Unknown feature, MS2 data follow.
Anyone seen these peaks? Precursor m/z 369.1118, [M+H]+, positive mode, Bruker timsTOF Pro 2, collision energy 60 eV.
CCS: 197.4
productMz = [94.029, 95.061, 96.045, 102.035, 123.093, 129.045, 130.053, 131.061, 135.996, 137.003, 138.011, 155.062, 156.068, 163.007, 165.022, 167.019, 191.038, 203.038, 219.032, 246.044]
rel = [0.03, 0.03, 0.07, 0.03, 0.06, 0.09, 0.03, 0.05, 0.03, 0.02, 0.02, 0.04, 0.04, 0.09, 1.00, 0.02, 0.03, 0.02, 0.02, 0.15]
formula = C19H17ClN4O2
groups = amide, lactam, nitrile, benzene ring, pyridine, aryl chloride
smiles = CCN(C(=O)C1CC(=O)N(c2ccc(C#N)c(Cl)c2)C1)c1ccncc1
